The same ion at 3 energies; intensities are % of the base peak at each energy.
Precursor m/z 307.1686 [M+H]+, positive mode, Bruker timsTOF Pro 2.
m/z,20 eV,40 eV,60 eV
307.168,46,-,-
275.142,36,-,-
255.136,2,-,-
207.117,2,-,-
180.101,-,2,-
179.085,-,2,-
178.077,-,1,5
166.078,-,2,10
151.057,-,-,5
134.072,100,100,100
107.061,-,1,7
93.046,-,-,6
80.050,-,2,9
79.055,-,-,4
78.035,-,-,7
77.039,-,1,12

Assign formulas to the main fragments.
275.142 C13H16FN6+; 166.078 C8H9FN3+; 134.072 C7H8N3+
Formula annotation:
C14H19FN6O
What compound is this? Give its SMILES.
CCc1ncnc(NC2CCc3nc(COC)nn3C2)c1F
